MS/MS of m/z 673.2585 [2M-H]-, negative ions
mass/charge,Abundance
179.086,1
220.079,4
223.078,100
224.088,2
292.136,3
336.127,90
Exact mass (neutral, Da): 337.1326
Chemical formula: C17H20FNO5
Give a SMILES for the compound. O=C(O)C1COCCN1C(=O)c1ccc(F)c(COCC2CC2)c1
MS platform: Bruker timsTOF Pro 2
Energy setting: 40 eV
Collision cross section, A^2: 245.4
